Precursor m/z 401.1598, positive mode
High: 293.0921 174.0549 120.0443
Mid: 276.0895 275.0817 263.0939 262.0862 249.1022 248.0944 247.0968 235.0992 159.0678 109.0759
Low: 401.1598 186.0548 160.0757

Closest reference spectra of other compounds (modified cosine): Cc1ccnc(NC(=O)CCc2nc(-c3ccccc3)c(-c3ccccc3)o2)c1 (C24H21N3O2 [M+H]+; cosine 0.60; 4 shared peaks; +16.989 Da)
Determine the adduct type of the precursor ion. [M+H]+
Formula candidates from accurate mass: C23H28O2S2 (-1.4 ppm), C23H20N4O3 (-2.5 ppm), C21H19F3N4O (+3.6 ppm), C20H30Cl2N2S (+4.6 ppm); 68 CHNOPSFCl formulas within 5 ppm
What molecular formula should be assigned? C23H20N4O3
Annotated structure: Cc1ccnc(NC(c2ccccc2[N+](=O)[O-])c2ccc3ccc(C)nc3c2O)c1
Identify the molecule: BoNT-IN-1
MS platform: Orbitrap ID-X
Collision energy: NCE 15
